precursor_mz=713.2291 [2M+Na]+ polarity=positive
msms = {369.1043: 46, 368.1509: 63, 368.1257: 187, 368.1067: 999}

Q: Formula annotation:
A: C16H18F3NO4
Q: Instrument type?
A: Bruker timsTOF Pro 2
Q: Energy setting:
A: 20/40/60 eV combined
Q: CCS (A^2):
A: 239.1
